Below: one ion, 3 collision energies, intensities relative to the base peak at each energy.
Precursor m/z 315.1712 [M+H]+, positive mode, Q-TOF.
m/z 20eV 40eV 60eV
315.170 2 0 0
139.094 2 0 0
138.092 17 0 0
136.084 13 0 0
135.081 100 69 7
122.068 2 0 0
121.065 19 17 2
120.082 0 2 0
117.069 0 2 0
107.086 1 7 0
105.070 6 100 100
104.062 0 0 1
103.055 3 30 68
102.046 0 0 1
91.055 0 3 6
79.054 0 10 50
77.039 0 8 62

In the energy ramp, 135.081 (C9H11O+) starts as the base peak and 105.070 (C8H9+) ends as it.
Q: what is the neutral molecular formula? C18H22N2O3
Resolved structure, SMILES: COc1cc(C)ccc1CNC(=O)NC(CO)c1ccccc1
